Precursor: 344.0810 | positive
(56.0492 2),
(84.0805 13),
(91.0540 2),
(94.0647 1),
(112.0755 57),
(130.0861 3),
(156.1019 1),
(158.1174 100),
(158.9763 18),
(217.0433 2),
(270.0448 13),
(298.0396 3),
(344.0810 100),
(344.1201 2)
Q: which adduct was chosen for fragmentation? [M+H]+
Which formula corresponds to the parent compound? C16H19Cl2NO3
Peak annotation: 270.0448 C13H14Cl2NO+; 158.9763 C7H5Cl2+; 158.1174 C8H16NO2+; 112.0755 C6H10NO+; 84.0805 C5H10N+
Elucidated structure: CCOC(=O)C1CCN(C(=O)Cc2ccc(Cl)c(Cl)c2)CC1
Which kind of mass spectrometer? Orbitrap ID-X
Collision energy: merged NCE 20/30/60
